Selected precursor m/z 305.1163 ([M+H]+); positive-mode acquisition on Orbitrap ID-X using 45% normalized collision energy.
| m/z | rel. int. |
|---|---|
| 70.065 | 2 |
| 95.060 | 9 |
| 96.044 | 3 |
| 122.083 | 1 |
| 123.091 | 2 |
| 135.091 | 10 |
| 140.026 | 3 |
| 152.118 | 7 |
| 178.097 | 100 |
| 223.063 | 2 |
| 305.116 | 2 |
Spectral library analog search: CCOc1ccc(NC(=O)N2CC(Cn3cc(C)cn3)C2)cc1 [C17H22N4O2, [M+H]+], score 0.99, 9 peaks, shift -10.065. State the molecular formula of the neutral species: C15H17ClN4O. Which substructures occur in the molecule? urea, benzene ring, pyrazole, aryl chloride. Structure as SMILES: Cc1cnn(CC2CN(C(=O)Nc3ccccc3Cl)C2)c1.
